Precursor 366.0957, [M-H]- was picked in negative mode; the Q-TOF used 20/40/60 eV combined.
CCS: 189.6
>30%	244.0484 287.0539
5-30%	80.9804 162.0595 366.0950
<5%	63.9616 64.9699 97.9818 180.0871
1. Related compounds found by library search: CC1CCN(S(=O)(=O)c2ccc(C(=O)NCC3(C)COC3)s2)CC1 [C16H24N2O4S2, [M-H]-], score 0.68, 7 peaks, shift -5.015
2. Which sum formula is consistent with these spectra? C16H21N3O3S2
3. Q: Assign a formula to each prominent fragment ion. 287.0539 C11H15N2O3S2-, 244.0484 C10H14NO2S2-, 162.0595 C6H12NO2S-, 80.9804 C4HS-, 64.9699 HO2S-
4. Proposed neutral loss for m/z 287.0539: C5H5N
5. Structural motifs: amide, sulfonamide, piperidine, thiophene
6. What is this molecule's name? 5-[(4-methylpiperidin-1-yl)sulfonyl]-N-[(1H-pyrrol-2-yl)methyl]thiophene-2-carboxamide
7. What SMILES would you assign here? CC1CCN(S(=O)(=O)c2ccc(C(=O)NCc3ccc[nH]3)s2)CC1
